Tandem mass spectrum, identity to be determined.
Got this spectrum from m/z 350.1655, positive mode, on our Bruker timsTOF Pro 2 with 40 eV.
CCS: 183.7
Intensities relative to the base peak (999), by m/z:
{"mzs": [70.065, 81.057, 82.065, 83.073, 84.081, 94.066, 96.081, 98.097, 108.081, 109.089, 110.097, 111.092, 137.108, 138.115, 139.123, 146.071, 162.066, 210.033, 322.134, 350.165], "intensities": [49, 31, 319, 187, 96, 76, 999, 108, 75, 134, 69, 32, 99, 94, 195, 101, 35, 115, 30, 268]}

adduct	[M+H]+
formula	C16H23N5O2S
smiles	Cc1nn(C)c2ncc(S(=O)(=O)N3CCCN4CCCC4C3)cc12
